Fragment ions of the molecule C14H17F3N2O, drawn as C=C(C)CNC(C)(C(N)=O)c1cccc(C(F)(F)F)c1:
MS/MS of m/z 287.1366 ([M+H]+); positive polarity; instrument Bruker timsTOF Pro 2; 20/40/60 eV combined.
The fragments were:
>30%: 188.0688, 216.0631, 242.1159 | 5-30%: 151.0360, 171.0419, 196.0574, 287.1377 | <5%: 72.0814, 159.0422, 167.0307, 168.0625
